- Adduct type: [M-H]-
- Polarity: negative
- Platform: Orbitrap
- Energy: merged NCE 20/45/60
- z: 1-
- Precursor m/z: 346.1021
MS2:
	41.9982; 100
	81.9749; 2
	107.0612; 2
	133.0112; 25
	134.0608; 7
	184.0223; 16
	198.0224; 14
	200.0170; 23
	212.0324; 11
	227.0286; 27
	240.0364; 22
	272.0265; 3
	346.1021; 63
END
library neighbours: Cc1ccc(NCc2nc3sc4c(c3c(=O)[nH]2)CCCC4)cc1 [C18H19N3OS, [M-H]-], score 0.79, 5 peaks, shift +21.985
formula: C20H17N3OS
fragments: 240.0364 C13H8N2OS-, 227.0286 C12H7N2OS-, 41.9982 CNO-
smiles: Cc1cccc(NCc2nc3scc(-c4ccccc4)c3c(=O)[nH]2)c1
